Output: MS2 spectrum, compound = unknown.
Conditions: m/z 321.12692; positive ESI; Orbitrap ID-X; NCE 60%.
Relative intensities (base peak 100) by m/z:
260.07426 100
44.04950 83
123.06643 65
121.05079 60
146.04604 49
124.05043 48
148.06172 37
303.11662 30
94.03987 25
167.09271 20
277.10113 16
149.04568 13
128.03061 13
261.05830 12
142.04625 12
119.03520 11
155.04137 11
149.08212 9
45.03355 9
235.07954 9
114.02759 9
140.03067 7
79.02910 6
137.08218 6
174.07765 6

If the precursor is [M+H]+, then M = 321.12692 - 1.0073 = 320.1196 Da.
How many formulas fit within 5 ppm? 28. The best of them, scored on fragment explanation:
C14H14F2N6O -0.2 ppm, 99%
C9H20N8OS2 -1.6 ppm, 76%
C10H21N6O2PS +3.8 ppm, 78%
C14H14F2N6O accounts for m/z 128.03061 as C6H4F2N+, something the runner-up C10H21N6O2PS cannot do.
Fragments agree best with C14H14F2N6O, which has 10 rings plus double bonds and a -0.2 ppm error.
Breaking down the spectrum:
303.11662 C14H13F2N6+, loss of water (H2O)
260.07426 C12H8F2N5+, loss of C2H7NO
148.06172 C6H6N5+, loss of C8H9F2NO
146.04604 C6H4N5+, loss of C8H11F2NO
44.04950 C2H6N+, loss of C12H9F2N5O
These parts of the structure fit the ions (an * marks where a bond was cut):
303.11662 *CCNc1nc(Nc2ccc(F)c(F)c2)nc2c1cnn2C
260.07426 *c1nc(Nc2ccc(F)c(F)c2)nc2c1cnn2C
Formula C14H14F2N6O - structure n1c(Nc2ccc(F)c(F)c2)nc(NCCO)c2cnn(C)c12.
